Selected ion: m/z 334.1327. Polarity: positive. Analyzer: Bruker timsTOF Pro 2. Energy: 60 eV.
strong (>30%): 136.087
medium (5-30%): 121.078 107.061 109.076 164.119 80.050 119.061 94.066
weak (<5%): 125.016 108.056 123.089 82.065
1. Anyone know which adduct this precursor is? [M+H]+
2. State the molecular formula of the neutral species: C17H20ClN3O2
3. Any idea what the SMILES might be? c12nn(C)c(NC(=O)C(C)Oc3ccc(Cl)c(C)c3)c1CCC2
